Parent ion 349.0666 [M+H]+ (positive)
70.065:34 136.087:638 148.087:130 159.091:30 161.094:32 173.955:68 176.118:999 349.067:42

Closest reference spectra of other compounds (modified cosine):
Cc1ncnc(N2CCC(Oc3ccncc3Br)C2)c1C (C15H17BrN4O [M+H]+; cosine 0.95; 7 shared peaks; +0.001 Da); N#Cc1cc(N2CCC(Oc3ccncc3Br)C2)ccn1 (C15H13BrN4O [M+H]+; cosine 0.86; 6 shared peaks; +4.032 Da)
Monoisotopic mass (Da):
348.0586
Which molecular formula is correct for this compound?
C15H17BrN4O
Signature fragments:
70.065 = pyrrolinium (proline/pyrrolidine immonium)
Please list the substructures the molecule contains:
pyridine; pyrrolidine; pyrimidine; aryl bromide
Molecular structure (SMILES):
CCc1cnc(N2CCC(Oc3ccncc3Br)C2)nc1
Instrument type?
Orbitrap ID-X
Collision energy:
NCE 45
